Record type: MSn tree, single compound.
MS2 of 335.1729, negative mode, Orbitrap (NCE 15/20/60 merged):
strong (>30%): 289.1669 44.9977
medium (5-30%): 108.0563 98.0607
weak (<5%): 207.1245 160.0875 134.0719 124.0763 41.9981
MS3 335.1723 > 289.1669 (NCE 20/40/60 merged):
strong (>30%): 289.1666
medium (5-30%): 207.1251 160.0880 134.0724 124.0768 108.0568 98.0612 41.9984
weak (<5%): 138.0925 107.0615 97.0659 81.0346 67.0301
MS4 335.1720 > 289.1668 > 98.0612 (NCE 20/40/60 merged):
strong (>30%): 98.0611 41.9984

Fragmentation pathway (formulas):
C16H23N4O4- -(CH2O2)-> C15H21N4O2- -(C10H13N3O)-> C5H8NO-
- How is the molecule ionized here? [M+HCOO]-
- Molecular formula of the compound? C15H22N4O2
- Annotated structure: Cc1nccc(NC2COCCC2NC(=O)C2CC2C)n1
- Give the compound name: 2-methyl-N-[(3S,4S)-3-[(2-methylpyrimidin-4-yl)amino]oxan-4-yl]cyclopropane-1-carboxamide
